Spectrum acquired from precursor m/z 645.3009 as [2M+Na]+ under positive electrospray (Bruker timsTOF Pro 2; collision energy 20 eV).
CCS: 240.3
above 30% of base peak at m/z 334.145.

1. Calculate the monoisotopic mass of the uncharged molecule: 311.1555
2. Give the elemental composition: C16H25NO3S
3. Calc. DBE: 5
